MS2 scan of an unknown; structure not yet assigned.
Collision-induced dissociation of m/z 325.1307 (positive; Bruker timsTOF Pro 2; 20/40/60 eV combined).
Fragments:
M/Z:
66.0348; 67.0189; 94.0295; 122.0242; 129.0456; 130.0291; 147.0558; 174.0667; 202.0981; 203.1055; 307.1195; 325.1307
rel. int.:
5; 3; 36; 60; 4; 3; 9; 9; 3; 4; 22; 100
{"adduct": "[M+H]+", "formula": "C17H16N4O3", "smiles": "CCN(Cc1nc2ccccc2c(=O)[nH]1)C(=O)c1cc[nH]c(=O)c1"}
